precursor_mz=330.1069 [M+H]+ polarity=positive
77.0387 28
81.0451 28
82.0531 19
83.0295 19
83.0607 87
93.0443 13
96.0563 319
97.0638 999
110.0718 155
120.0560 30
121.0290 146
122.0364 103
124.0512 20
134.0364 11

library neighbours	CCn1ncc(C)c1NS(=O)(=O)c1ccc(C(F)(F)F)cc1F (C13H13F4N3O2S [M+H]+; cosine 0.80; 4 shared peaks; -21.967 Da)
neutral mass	329.0987
candidate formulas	C17H16FN3OS (-0.6 ppm), C14H14F3N3O3 (+2.7 ppm), C19H17ClFNO (+4.1 ppm); 61 CHNOPSFCl formulas within 10 ppm
formula	C14H14F3N3O3
fragments	110.0718 C5H8N3+; 97.0638 C6H9O+; 83.0607 C4H7N2+
diagnostic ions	77.0387 = phenyl
name	N-(3-methyl-1H-pyrazol-5-yl)-2-[2-(2,2,2-trifluoroethoxy)phenoxy]acetamide
smiles	Cc1cc(NC(=O)COc2ccccc2OCC(F)(F)F)[nH]n1
instrument	Bruker timsTOF Pro 2
collision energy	60 eV
ccs	169.6
